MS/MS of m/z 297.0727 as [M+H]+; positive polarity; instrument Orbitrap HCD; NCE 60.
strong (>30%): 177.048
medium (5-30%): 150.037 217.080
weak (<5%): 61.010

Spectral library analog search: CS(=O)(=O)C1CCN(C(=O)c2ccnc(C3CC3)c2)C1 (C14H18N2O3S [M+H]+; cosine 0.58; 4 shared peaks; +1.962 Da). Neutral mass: 296.0653. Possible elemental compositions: C13H16N2O2S2 (+0.4 ppm), C13H13F5S (-1.3 ppm), C10H17O8P (-2.3 ppm); 29 CHNOPSFCl formulas within 5 ppm. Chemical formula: C13H16N2O2S2. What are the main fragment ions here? 217.080 C12H13N2S+; 177.048 C9H9N2S+; 150.037 C8H8NS+. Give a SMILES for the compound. Cc1cccc2nc(N3CCC(S(C)(=O)=O)C3)sc12.
